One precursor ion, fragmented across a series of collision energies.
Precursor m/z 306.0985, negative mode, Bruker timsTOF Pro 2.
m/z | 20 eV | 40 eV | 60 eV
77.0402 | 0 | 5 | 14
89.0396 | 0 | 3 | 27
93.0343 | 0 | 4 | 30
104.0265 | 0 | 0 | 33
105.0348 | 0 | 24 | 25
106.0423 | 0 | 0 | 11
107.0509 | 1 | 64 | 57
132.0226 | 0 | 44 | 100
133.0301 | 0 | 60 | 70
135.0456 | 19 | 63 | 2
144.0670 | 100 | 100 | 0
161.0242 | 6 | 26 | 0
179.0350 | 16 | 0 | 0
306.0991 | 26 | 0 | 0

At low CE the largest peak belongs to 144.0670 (C6H10NO3-); by high CE, 132.0226 (C8H4O2-) is largest.
Adduct	[M-H]-
Fragments	161.0242 C9H5O3-; 144.0670 C6H10NO3-; 135.0456 C8H7O2-; 133.0301 C8H5O2-; 132.0226 C8H4O2-; 107.0509 C7H7O-; 106.0423 C7H6O-; 105.0348 C7H5O-
Formula	C15H17NO6
Smiles	O=C(O)CC1CN(C(=O)Cc2ccc3c(c2)OCO3)CCO1
